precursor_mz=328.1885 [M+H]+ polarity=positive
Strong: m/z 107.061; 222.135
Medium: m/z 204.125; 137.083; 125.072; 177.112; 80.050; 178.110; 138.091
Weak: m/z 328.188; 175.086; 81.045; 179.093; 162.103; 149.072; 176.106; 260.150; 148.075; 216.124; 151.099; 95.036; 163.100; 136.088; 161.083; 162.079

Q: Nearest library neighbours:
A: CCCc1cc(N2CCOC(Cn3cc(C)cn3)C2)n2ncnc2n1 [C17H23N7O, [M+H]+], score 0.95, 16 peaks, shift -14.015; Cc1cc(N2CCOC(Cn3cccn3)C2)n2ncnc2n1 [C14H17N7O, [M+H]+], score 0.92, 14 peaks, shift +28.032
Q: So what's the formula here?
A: C16H21N7O
Q: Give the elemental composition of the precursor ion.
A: C16H22N7O+
Q: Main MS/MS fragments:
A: 222.135 C10H16N5O+; 204.125 C10H14N5+; 107.061 C6H7N2+
Q: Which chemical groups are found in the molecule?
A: morpholine, pyrazole, pyrimidine
Q: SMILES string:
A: CCCc1cc(N2CCOC(Cn3cccn3)C2)n2ncnc2n1
Q: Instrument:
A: Bruker timsTOF Pro 2
Q: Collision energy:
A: 40 eV
Q: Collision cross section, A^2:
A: 175.2
